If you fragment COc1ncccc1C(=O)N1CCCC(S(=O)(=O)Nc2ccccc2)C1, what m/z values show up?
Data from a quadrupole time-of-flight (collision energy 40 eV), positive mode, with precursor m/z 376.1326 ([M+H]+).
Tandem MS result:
strong (>30%): 136.0397 [C7H6NO2+]
medium (5-30%): 78.0339 [C5H4N+] 189.1030 [C11H13N2O+]
weak (<5%): 80.0494 [C5H6N+] 84.0810 [C5H10N+] 122.0240 [C6H4NO2+]
CCS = 183.4
